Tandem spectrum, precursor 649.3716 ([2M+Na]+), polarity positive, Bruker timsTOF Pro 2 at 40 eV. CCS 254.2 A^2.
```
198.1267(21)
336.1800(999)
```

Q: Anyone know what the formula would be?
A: C17H23N5O
Q: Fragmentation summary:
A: 336.1800 C17H23N5NaO+
Q: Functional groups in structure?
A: urea; benzene ring
Q: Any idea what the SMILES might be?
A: C(c1ccccc1)C1(CNC(=O)NCc2ncnn2C)CCC1
